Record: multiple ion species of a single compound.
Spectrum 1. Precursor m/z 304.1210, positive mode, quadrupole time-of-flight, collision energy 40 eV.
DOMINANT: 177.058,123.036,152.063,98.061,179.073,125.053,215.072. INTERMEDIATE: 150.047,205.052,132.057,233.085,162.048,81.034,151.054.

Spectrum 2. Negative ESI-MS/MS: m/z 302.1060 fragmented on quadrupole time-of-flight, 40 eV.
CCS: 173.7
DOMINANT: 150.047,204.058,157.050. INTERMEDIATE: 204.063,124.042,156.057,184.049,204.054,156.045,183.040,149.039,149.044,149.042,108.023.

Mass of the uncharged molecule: 303.1137 from 304.1210 as [M+H]+, 303.1133 from 302.1060 as [M-H]-.
1. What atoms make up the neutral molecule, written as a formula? C14H14FN5O2
2. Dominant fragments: from the [M+H]+ precursor, 233.085 C11H10FN4O+; 205.052 C9H6FN4O+; 179.073 C8H8FN4+; 177.058 C8H6FN4+; 98.061 C5H8NO+
3. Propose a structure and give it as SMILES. NC(=O)C1CCC1C(=O)Nc1cnn(-c2ncccc2F)c1
